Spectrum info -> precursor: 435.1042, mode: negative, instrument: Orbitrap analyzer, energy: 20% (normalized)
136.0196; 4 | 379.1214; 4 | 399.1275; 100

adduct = [M+Cl]-
neutral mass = 400.1347
formula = C20H18F2N4O3
fragments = 399.1275 C20H17F2N4O3-, 379.1214 C20H16FN4O3-
name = N-(2,4-DIFLUOROPHENYL)-2-[3-(MORPHOLINE-4-CARBONYL)-1H-INDAZOL-1-YL]ACETAMIDE
smiles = O=C(Cn1nc(C(=O)N2CCOCC2)c2ccccc21)Nc1ccc(F)cc1F
